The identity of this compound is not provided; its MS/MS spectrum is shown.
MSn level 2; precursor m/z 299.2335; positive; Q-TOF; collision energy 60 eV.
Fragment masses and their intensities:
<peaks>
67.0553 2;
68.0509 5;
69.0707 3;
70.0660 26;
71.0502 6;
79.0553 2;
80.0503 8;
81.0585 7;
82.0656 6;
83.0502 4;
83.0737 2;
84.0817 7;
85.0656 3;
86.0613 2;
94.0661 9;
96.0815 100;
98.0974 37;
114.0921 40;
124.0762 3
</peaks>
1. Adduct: [M+H]+
2. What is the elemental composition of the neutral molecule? C16H30N2O3
3. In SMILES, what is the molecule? CC(C)COC1CCN(CC(=O)NC2CCOCC2)CC1
4. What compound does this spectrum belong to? 2-[4-(2-methylpropoxy)piperidin-1-yl]-N-(oxan-4-yl)acetamide
